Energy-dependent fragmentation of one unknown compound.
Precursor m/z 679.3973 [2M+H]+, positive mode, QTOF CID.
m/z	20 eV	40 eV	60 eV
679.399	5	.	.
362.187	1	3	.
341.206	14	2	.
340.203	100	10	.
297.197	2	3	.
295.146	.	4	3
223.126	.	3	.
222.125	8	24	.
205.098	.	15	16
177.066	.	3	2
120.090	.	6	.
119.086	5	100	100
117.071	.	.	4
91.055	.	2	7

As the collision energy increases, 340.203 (C20H26N3O2+) gives way to 119.086 (C9H11+) as the dominant ion.
Q: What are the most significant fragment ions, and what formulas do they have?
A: 340.203 C20H26N3O2+, 222.125 C11H16N3O2+, 205.098 C11H13N2O2+, 119.086 C9H11+
Q: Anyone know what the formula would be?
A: C20H25N3O2
Q: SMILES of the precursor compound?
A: CCNC(=O)c1cccc(CNC(=O)NCc2ccc(CC)cc2)c1
